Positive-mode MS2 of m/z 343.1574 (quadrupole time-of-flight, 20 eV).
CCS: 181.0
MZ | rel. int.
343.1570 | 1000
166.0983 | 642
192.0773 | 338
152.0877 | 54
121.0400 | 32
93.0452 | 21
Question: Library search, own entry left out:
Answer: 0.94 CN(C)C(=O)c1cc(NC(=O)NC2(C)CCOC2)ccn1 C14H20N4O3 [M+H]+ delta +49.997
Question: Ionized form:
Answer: [M+H]+
Question: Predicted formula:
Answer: C18H19FN4O2
Question: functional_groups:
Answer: amide; urea; benzene ring; pyridine; aryl fluoride
Question: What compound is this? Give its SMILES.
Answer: CN(C)C(=O)c1cc(NC(=O)NC2(c3ccccc3F)CC2)ccn1
